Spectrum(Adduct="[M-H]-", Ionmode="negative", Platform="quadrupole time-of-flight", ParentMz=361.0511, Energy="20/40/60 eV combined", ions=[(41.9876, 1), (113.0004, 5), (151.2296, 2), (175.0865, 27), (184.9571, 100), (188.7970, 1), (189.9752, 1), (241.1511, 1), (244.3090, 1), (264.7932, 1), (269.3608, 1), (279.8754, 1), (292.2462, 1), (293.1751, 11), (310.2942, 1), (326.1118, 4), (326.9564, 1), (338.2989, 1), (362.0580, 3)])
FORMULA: C18H16Cl2N2O2
SMILES: NC(=O)c1cccc2c1CCCN2C(=O)Cc1ccc(Cl)c(Cl)c1
